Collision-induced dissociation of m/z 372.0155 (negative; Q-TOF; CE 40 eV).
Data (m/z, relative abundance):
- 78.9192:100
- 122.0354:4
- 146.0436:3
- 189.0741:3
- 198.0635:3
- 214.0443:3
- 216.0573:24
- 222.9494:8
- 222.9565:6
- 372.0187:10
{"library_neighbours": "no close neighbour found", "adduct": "[M-H]-", "formula": "C17H13BrFN3O", "precursor_ion": "C17H12BrFN3O-", "diagnostic_ions": "78.9192 = bromide", "groups": "amide; benzene ring; pyrazole; aryl fluoride; aryl bromide", "smiles": "c1(C(=O)Nc2cc(C)n(-c3cccc(F)c3)n2)cccc(Br)c1", "name": "3-bromo-N-[1-(3-fluorophenyl)-5-methyl-1H-pyrazol-3-yl]benzamide"}
